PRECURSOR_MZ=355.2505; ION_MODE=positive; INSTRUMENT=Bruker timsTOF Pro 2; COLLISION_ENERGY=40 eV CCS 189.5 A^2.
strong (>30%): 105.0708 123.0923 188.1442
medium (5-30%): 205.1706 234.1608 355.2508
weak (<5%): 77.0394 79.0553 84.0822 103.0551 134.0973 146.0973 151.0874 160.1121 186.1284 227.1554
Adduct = [M+H]+
Formula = C21H30N4O
Smiles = Cc1n[nH]c(C)c1C(C)C(=O)NC1CCN(CCc2ccccc2)CC1
